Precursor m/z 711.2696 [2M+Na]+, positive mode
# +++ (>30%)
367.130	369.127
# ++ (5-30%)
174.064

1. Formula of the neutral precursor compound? C18H21ClN4O
2. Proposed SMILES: CC(C)n1ccc(NC(=O)N2CC=C(c3cccc(Cl)c3)CC2)n1
3. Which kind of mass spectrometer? Bruker timsTOF Pro 2
4. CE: 40 eV
5. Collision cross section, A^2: 264.9
